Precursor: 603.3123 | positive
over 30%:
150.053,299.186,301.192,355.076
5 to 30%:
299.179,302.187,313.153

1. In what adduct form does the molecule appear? [2M+Na]+
2. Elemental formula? C16H22N2O3
3. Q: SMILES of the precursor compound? Cc1ccn(CC(=O)N2CCC3(CCCOC3)C2)c(=O)c1
4. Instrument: Bruker timsTOF Pro 2
5. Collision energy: 20/40 eV combined
